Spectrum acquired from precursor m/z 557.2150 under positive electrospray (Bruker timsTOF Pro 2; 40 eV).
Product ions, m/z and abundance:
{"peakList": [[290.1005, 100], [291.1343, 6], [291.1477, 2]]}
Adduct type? [2M+Na]+. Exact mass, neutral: 267.1120. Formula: C14H13N5O. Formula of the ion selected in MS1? C28H26N10NaO2+.
